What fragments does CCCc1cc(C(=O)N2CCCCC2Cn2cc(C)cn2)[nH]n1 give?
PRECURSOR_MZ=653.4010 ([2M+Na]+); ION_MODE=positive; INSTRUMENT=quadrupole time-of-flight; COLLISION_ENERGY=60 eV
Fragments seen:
mz = 159.052 202.133 338.196
height = 0.04 0.24 1.00
Ion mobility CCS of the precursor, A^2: 263.8
